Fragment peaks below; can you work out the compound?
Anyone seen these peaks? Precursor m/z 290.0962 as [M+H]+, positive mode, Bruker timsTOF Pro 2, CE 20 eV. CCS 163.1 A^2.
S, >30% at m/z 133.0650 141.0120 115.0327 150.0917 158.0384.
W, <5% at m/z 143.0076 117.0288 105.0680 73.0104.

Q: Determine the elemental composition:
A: C14H15N3O2S
Q: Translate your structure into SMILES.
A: Cc1cnc(NC(=O)NC2c3ccccc3CC2O)s1
